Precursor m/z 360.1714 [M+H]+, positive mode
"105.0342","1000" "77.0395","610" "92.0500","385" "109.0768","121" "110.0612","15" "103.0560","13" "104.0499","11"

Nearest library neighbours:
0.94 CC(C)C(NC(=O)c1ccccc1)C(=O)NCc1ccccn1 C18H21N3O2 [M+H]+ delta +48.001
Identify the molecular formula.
C22H21N3O2
Assigned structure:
O=C(NC(Cc1ccccc1)C(=O)NCc1ccccn1)c1ccccc1
Instrument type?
Bruker timsTOF Pro 2
Collision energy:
60 eV
CCS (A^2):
188.1
